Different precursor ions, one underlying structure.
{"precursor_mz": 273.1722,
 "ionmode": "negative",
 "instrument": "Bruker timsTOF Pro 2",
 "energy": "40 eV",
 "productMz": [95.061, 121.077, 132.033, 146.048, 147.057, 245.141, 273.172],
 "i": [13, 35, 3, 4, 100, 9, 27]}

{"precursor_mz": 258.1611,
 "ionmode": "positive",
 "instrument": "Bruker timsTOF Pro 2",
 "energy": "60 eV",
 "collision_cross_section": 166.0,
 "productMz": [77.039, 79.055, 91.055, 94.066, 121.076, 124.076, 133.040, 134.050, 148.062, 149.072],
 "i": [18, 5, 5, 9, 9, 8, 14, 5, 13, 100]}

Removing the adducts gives 274.1795 from 273.1722 as [M-H]-, 274.1804 from 258.1611 as [M+H-NH3]+.
1. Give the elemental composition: C15H22N4O
2. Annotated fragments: from the [M+H-NH3]+ precursor, 149.072 C8H9N2O+, 148.062 C8H8N2O+, 133.040 C7H5N2O+, 121.076 C7H9N2+, 77.039 C6H5+
3. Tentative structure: c1(C)cnc(C)cc1NC(=O)N1CC(N)C2(CCC2)C1
